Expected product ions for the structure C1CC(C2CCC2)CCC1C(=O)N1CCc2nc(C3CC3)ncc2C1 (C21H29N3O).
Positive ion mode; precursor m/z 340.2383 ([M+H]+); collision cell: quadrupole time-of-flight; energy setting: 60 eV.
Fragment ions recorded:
[67.054] 39 <C5H7+>
[77.039] 17 <C6H5+>
[79.054] 43 <C6H7+>
[80.050] 64 <C5H6N+>
[81.070] 71 <C6H9+>
[82.065] 100 <C5H8N+>
[92.050] 21 <C6H6N+>
[93.070] 19 <C7H9+>
[95.086] 95 <C7H11+>
[109.076] 40
[120.081] 17 <C8H10N+>
[132.068] 25 <C8H8N2+>
[147.092] 99 <C9H11N2+>
[149.108] 27 <C9H13N2+>
[159.092] 42 <C10H11N2+>
[176.119] 36 <C10H14N3+>
